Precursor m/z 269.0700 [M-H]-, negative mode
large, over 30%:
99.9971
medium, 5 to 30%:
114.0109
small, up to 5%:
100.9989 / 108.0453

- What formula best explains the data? C12H15ClN2O3
- Which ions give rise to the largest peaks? 114.0109 C5H5ClN-, 99.9971 C4H3ClN-
- Loss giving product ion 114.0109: C7H9NO3
- What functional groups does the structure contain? carboxylic acid, amide, piperidine, aryl chloride
- Resolved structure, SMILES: Cn1cc(Cl)cc1C(=O)N1CCC(C(=O)O)CC1
- Which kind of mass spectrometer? Bruker timsTOF Pro 2
- Which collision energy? 60 eV
- CCS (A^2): 167.0
